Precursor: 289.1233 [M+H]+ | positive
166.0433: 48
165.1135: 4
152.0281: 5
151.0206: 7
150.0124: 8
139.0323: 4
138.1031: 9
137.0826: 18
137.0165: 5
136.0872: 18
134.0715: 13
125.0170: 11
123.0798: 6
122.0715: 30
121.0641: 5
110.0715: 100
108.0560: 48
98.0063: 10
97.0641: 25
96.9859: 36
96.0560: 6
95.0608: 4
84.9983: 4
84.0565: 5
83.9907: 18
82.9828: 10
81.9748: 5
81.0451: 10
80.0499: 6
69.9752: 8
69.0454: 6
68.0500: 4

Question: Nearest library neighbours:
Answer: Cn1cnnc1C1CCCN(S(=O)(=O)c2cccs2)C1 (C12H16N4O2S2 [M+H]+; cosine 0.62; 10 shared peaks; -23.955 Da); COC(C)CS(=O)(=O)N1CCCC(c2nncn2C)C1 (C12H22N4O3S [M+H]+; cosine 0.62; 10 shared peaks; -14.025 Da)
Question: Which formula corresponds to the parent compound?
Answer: C13H16N6S
Question: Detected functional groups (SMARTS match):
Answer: nitrile; piperidine
Question: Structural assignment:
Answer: Cc1nsc(N2CCCC(c3nncn3C)C2)c1C#N
Question: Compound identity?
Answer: 3-methyl-5-[3-(4-methyl-4H-1,2,4-triazol-3-yl)piperidin-1-yl]-1,2-thiazole-4-carbonitrile
Question: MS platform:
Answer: Bruker timsTOF Pro 2
Question: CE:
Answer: 60 eV
Question: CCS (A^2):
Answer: 164.8
